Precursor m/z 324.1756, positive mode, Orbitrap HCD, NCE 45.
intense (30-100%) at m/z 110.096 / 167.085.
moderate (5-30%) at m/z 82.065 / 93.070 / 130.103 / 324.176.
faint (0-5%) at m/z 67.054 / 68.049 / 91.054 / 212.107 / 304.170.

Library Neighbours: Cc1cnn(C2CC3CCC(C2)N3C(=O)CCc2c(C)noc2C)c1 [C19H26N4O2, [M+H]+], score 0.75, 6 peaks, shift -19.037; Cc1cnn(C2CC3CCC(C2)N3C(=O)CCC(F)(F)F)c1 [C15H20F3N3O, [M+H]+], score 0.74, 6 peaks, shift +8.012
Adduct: [M+H]+
Neutral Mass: 323.1685
Formula: C21H22FNO
Smiles: O=C(Cc1ccc(-c2ccccc2)cc1)N1C2CCC1CC(F)C2
